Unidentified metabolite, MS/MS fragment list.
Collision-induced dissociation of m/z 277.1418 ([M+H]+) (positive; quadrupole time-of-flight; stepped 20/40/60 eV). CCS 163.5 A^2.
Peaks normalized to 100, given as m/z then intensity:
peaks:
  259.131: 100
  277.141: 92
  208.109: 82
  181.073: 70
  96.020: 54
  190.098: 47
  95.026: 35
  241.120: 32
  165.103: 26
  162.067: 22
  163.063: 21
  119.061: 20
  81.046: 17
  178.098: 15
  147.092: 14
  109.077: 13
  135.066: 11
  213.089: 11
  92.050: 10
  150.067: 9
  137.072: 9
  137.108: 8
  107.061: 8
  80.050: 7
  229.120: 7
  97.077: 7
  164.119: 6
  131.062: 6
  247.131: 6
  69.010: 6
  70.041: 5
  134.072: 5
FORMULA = C12H16N6O2
NAME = N-[(2S,3S)-2-(1-ethyl-1H-pyrazol-5-yl)oxolan-3-yl]-1H-1,2,4-triazole-3-carboxamide
SMILES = CCn1nccc1C1OCCC1NC(=O)c1nc[nH]n1
